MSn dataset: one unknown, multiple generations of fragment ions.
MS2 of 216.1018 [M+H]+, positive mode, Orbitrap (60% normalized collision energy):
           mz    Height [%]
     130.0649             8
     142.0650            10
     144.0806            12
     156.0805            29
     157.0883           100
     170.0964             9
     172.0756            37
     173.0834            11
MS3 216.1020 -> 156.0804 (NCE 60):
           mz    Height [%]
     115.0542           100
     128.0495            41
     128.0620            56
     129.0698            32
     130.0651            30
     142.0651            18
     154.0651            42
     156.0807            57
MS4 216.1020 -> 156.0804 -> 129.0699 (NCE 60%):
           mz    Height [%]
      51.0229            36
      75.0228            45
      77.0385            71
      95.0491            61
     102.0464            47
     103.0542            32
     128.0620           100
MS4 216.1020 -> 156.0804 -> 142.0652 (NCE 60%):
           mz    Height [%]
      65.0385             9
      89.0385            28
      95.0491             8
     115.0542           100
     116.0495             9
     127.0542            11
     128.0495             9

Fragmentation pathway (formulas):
C13H14NO2+ -(C2H4O2)-> C11H10N+ -(CHN)-> C10H9+
C13H14NO2+ -(C2H4O2)-> C11H10N+ -(CH2)-> C10H8N+
Question: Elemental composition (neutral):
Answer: C13H13NO2
Question: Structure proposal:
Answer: CCc1c(C)nc2ccccc2c1C(=O)O
Question: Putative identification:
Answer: 3-ethyl-2-methylquinoline-4-carboxylic acid
